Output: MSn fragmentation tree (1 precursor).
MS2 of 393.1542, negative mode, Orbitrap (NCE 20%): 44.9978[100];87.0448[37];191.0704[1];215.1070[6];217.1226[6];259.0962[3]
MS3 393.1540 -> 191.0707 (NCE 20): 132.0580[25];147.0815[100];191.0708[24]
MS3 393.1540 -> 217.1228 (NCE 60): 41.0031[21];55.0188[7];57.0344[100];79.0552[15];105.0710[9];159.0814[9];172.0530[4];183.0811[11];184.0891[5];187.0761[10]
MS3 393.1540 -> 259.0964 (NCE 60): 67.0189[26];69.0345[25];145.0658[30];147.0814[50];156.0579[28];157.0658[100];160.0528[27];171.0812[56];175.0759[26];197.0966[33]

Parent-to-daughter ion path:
C20H25O8- -(C6H8O6)-> C14H17O2-
C20H25O8- -(C5H10O4)-> C15H15O4-
- Fragmented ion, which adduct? [M+HCOO]-
- What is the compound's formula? C19H24O6
- To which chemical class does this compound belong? Lipids and lipid-like molecules > Prenol lipids > Terpene lactones
- Tentative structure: C(=O)(OC1CC(C)(O)C=CC(=O)C(C)=CC2OC(=O)C(=C)C21)C(C)C
- Compound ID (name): tagitinin C
- Most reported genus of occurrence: Tithonia
